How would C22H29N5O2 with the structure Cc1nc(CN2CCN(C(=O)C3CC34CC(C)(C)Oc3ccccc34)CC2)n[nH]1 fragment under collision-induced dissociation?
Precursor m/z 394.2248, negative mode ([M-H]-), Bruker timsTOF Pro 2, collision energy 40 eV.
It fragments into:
mass: 180.1261 187.1143 213.0919 299.1747 394.2322
Relative intensity: 100 7 7 13 5
ann: [C8H14N5-] [C13H15O-] [C14H13O2-] [C18H23N2O2-] -
CCS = 212.4
